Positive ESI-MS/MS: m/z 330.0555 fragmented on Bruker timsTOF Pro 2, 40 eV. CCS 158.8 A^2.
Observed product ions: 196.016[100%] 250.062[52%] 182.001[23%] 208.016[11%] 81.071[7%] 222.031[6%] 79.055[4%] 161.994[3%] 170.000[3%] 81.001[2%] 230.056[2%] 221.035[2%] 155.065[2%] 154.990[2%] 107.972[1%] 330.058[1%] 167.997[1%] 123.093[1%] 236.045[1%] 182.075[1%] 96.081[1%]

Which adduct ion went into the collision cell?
[M+H]+
So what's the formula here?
C10H14F3N3O2S2
Elucidated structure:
CS(=O)(=O)C1CCCN(c2nc(C(F)(F)F)ns2)CC1
